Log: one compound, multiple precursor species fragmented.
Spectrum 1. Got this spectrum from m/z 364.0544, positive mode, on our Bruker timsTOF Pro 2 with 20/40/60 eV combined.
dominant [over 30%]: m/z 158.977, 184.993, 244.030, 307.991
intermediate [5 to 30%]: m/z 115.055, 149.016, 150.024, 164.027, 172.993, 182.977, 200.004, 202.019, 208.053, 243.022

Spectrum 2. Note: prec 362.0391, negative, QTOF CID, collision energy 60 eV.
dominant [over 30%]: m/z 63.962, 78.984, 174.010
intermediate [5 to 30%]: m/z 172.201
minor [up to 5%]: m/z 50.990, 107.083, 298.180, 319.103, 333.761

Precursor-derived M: 363.0471 from 364.0544 as [M+H]+, 363.0464 from 362.0391 as [M-H]-.
formula	C15H19Cl2NO3S
fragments	from the [M+H]+ precursor, 307.991 C11H12Cl2NO3S+, 244.030 C11H12Cl2NO+, 200.004 C9H8Cl2N+, 184.993 C9H7Cl2+, 158.977 C7H5Cl2+
smiles	CC(C)(C)S(=O)(=O)CC(=O)NC1CC1c1ccc(Cl)cc1Cl
